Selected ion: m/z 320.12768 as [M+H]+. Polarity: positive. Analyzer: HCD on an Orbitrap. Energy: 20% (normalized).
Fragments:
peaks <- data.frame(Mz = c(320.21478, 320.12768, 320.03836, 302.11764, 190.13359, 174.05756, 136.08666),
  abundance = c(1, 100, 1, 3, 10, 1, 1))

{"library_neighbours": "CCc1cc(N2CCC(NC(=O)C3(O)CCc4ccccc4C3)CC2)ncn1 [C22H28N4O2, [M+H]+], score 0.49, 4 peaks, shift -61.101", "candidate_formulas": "C8H17F4N7S (+0.6 ppm), C20H17NO3 (-1.4 ppm), C9H22FN3O6S (-2.9 ppm), C13H22FN3OS2 (+4.9 ppm); 25 CHNOPSFCl formulas within 5 ppm", "formula": "C20H17NO3", "fragments": "302.11764 C20H16NO2+", "rdbe": "13", "smiles": "CC(=O)c1c(O)c(C)c(-c2ccccc2)n(-c2ccccc2)c1=O", "name": "3-acetyl-4-hydroxy-5-methyl-1,6-diphenyl-2(1H)-pyridinone"}
